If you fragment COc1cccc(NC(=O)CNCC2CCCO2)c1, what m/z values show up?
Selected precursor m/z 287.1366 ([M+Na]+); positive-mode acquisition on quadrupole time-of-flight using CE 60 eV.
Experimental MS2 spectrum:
Major:
98.097; 122.024
Moderate:
67.019; 79.054; 94.027; 94.032; 121.041
CCS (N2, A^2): 173.9
